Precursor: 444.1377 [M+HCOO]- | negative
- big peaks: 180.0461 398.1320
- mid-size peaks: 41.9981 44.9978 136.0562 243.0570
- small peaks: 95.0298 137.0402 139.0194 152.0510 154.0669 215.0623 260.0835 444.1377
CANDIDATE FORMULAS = C21H19F2N3O3 (+0.1 ppm), C23H23ClFNO2 (-1.6 ppm), C16H28ClF2N3S2 (+3.4 ppm); 63 CHNOPSFCl formulas within 5 ppm
FORMULA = C21H19F2N3O3
PRECURSOR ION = C22H20F2N3O5-
DIAGNOSTIC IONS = 41.9981 = cyanate
GROUPS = alcohol, urea, benzene ring, pyridine, aryl fluoride
SMILES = O=C(NCc1ccc(Oc2cccnc2)c(F)c1)NCC(O)c1ccc(F)cc1
INSTRUMENT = Orbitrap ID-X
COLLISION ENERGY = NCE 15/20/60 merged
